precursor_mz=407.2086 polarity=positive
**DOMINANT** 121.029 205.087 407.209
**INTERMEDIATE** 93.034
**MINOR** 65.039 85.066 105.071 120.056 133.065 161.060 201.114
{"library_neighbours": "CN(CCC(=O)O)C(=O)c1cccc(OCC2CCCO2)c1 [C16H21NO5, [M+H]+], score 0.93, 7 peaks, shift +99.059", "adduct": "[M+H]+", "neutral_mass": "406.2005", "candidate_formulas": "C14H28FN8O3P (+1.8 ppm), C23H26N4O3 (+2.1 ppm), C16H23FN10O2 (+5.8 ppm), C15H33F2N2O6P (-7.6 ppm), C15H25F3N8O2 (-9.7 ppm); 99 CHNOPSFCl formulas within 10 ppm", "formula": "C23H26N4O3", "fragments": "205.087 C12H13O3+; 121.029 C7H5O2+; 93.034 C6H5O+", "groups": "amide, benzene ring, pyridine, piperidine", "smiles": "O=C(c1cccc(OCC2CCCO2)c1)N1CCC(c2nnc3ccccn23)CC1", "instrument": "Bruker timsTOF Pro 2", "collision_energy": "20/40/60 eV combined", "ccs": "190.6"}
